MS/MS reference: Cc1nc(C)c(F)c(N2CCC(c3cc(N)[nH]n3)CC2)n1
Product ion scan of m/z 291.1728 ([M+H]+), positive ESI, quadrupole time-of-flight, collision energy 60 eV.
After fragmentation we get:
| m/z | int | Ion |
| :--- | :--- | :--- |
| 77.0393 | 21 |  |
| 86.0402 | 21 |  |
| 96.0565 | 37 | C4H6N3+ |
| 113.0516 | 26 | C5H6FN2+ |
| 125.0517 | 70 | C6H6FN2+ |
| 126.0590 | 24 | C6H7FN2+ |
| 142.0780 | 52 | C6H9FN3+ |
| 154.0782 | 100 | C7H9FN3+ |
CCS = 169.8
